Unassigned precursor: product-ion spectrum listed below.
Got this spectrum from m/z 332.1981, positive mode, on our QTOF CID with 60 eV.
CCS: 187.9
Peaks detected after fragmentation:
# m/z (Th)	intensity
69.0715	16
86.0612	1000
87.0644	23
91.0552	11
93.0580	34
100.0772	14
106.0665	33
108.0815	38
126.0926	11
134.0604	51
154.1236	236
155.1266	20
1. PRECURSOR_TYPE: [M+H]+
2. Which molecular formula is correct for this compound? C18H25N3O3
3. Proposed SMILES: Cc1cc(NC(=O)C2COCCN2CC2CCC2)ccc1C(N)=O
